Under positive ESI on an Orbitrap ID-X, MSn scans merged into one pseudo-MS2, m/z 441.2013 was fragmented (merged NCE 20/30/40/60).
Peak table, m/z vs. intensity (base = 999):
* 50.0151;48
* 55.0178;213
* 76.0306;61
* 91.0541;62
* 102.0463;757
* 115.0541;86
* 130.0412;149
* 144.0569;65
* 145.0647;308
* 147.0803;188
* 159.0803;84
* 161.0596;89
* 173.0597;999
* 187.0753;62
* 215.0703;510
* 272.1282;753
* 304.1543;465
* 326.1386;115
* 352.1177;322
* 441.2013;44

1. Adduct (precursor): [M+H]+
2. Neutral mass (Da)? 440.1947
3. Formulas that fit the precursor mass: C20H32F4N2S2 (-0.6 ppm), C17H31ClF2N6OS (+0.8 ppm), C24H28N2O6 (-1.6 ppm); 84 CHNOPSFCl formulas within 5 ppm
4. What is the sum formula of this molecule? C24H28N2O6
5. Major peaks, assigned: 304.1543 C17H22NO4+, 272.1282 C16H18NO3+, 215.0703 C13H11O3+, 173.0597 C11H9O2+, 102.0463 C8H6+
6. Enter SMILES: COCCCNC(=O)C1CCC(=O)N(c2ccc3c(c2)OCO3)C1c1ccc(OC)cc1
7. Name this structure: 1-(2H-1,3-BENZODIOXOL-5-YL)-2-(4-METHOXYPHENYL)-N-(3-METHOXYPROPYL)-6-OXOPIPERIDINE-3-CARBOXAMIDE
